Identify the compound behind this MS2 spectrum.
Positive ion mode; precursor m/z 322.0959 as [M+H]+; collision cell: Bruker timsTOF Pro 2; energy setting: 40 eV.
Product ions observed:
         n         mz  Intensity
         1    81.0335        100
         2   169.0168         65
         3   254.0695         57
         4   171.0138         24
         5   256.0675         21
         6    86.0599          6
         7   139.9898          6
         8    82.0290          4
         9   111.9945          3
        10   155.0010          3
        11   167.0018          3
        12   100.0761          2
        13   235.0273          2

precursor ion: C15H17ClN3O3+
formula: C15H16ClN3O3
rdbe: 9
groups: amide, pyridine, morpholine, furan, aryl chloride
smiles: O=C(c1cnc(NCc2ccco2)c(Cl)c1)N1CCOCC1
